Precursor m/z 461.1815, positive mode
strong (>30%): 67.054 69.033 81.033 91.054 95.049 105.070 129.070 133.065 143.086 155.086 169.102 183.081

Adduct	[M+H]+
Formula	C24H28O9
Fragments	133.065 C9H9O+; 129.070 C10H9+; 105.070 C8H9+; 95.049 C6H7O+; 91.054 C7H7+; 81.033 C5H5O+; 69.033 C4H5O+; 67.054 C5H7+
Class	Prenol lipids / Terpene lactones
Np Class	Terpenoids > Diterpenoids
Groups	ester, lactone, ketone, furan, epoxide
Smiles	CC(=O)OCC12C(=O)CC(C)C3(CC(c4ccoc4)OC3=O)C1CCC(OC(C)=O)C21CO1
Name	Teucryeminone
Instrument	Orbitrap ID-X
Collision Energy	NCE 60
